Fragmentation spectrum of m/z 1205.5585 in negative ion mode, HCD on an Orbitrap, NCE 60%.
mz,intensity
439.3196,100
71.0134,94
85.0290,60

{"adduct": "[M-H]-", "formula": "C57H90O27", "fragments": "85.0290 C4H5O2-; 71.0134 C3H3O2-", "smiles": "CC1OC(OC2C(OC(=O)C34CCC(C)(C)CC3C3=CCC5C6(C)CC(O)C(OC7OC(CO)C(O)C(O)C7OC7OCC(O)C(O)C7O)C(C)(C(=O)O)C6CCC5(C)C3(C)CC4)OCC(O)C2O)C(O)C(O)C1OC1OCC(O)C(O)C1O"}
